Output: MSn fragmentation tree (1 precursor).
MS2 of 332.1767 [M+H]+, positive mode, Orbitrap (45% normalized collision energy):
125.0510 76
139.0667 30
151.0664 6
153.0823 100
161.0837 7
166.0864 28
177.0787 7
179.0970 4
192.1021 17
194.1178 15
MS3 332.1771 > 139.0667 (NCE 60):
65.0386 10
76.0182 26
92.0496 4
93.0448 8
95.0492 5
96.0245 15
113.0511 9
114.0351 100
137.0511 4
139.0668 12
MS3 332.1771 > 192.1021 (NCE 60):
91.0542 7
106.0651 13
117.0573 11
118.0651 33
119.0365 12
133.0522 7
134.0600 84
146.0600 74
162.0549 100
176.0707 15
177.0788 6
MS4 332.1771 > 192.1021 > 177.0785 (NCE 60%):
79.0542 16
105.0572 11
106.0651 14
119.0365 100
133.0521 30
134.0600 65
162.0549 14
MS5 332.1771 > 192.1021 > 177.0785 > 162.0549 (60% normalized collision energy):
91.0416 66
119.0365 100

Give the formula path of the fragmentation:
C18H23FN3O2+ -(C11H15NO2)-> C7H8FN2+
C18H23FN3O2+ -(C7H9FN2)-> C11H14NO2+ -(CH3)-> C10H11NO2+ -(CH3)-> C9H8NO2+
Question: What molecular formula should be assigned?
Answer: C18H22FN3O2
Question: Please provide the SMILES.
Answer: COc1cc(OC)cc(N2CCCN(c3cccc(F)n3)CC2)c1
